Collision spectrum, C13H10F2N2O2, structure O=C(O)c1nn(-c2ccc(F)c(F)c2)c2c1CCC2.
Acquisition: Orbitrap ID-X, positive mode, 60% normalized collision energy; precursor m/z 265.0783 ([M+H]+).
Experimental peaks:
dominant (above 30% of base peak): m/z 153.0382
intermediate (5-30%): m/z 53.0385; 80.0493; 140.0305; 141.0258; 191.0414 [C10H5F2N2+]; 265.0779 [C13H11F2N2O2+]
minor (below 5%): m/z 219.0728 [C12H9F2N2+]
